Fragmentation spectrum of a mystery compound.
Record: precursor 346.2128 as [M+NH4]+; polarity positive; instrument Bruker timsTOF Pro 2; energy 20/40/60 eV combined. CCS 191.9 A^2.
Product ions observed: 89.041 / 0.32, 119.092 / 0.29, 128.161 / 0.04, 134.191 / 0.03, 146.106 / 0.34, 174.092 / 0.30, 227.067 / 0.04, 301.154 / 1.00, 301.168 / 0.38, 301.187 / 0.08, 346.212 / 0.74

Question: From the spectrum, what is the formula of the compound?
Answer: C19H24N2O3
Question: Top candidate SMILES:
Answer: CCc1ccc2occ(C(=O)N3CC(CN4CCOCC4)C3)c2c1
